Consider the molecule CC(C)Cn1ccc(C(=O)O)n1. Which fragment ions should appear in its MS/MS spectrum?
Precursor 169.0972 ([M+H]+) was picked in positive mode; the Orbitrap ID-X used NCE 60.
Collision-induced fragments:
41.038 [156] "C3H5+"
42.034 [39]
57.070 [237] "C4H9+"
67.018 [82]
83.060 [102] "C4H7N2+"
95.024 [1000] "C4H3N2O+"
95.060 [55] "C5H7N2+"
113.034 [211] "C4H5N2O2+"
